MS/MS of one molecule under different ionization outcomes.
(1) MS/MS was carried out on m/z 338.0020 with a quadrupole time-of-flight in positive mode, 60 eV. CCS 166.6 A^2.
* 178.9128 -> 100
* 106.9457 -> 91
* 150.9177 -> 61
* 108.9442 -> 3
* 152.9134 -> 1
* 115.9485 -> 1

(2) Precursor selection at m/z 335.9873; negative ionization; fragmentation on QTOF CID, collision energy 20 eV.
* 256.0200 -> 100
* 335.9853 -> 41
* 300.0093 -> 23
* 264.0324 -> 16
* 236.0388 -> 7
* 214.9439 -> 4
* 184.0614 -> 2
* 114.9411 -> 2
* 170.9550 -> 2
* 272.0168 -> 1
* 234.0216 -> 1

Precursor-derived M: 336.9947 from 338.0020 as [M+H]+, 336.9946 from 335.9873 as [M-H]-.
{"formula": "C12H13Cl2NO4S", "fragments": "from the [M+H]+ precursor, 178.9128 C5HCl2OS+; 150.9177 C4HCl2S+", "smiles": "C1COCCC1N(CC(=O)O)C(=O)c1cc(Cl)sc1Cl"}
